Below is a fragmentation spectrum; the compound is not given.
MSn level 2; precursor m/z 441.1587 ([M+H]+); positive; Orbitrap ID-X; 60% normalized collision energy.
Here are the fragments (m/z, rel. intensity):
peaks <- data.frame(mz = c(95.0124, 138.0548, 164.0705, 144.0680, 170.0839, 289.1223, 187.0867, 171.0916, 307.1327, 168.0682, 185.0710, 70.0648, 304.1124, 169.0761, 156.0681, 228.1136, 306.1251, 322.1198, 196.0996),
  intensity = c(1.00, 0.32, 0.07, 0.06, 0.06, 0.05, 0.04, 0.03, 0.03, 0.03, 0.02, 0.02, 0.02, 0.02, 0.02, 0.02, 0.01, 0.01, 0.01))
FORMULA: C22H24N4O4S
SMILES: O=C(c1ccco1)N1CCN(c2ccc3cc(S(=O)(=O)N4CCCC4)ccc3n2)CC1
NAME: 2-[4-(FURAN-2-CARBONYL)PIPERAZIN-1-YL]-6-(PYRROLIDINE-1-SULFONYL)QUINOLINE
